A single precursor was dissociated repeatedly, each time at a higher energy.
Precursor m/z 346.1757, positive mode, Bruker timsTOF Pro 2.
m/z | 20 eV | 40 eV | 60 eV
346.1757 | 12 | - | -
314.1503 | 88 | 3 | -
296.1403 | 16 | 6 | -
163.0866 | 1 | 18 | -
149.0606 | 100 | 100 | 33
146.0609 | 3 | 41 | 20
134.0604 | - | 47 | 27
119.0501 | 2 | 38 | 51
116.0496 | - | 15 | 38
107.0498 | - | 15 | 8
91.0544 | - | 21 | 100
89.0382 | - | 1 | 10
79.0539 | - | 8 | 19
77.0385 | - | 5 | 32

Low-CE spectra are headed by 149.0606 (C9H9O2+); high-CE spectra are headed by 91.0544 (C7H7+).
ADDUCT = [M+H]+
FRAGMENTS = 314.1503 C17H20N3O3+, 296.1403 C17H18N3O2+, 163.0866 C9H11N2O+, 149.0606 C9H9O2+, 146.0609 C9H8NO+, 134.0604 C8H8NO+, 119.0501 C8H7O+, 116.0496 C8H6N+
FORMULA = C18H23N3O4
SMILES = COCc1ccccc1C(=O)NCC1CC(c2nc(C)no2)CC1O
